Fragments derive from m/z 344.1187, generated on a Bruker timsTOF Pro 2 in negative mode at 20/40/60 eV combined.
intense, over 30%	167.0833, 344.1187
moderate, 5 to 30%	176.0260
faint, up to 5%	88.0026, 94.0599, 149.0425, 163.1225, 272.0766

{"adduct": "[M-H]-", "neutral_mass": "345.1259", "formula": "C16H19N5O2S", "precursor_ion": "C16H18N5O2S-", "fragments": "167.0833 C8H11N2O2-", "smiles": "Cc1nc(-c2ncccn2)sc1C(=O)NC1(C(N)=O)CCCCC1"}
